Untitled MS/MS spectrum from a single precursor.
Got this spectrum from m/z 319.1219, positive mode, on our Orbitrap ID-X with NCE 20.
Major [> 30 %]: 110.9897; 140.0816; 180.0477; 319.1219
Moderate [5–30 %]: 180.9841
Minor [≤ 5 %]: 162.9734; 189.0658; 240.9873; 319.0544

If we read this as [M+H]+, the neutral should be 319.1219 - 1.0073 = 318.1146 Da.
Tolerance 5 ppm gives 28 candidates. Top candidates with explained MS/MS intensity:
C15H18N4O2S -1.3 ppm, 95%
C9H24Cl2N6S -4.4 ppm, 33%
C12H19FN4O3S -4.9 ppm, 95%
Tied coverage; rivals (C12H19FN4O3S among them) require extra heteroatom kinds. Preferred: C15H18N4O2S, -1.3 ppm, RDBE 9.
Fragment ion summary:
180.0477 C9H10NOS+, loss of C6H9N3O
140.0816 C6H10N3O+, loss of C9H9NOS
110.9897 C5H3OS+, loss of C10H16N4O
This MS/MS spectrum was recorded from CN(C)c1cncc(OC2CCN(C(=O)c3cccs3)C2)n1, which has the formula C15H18N4O2S.
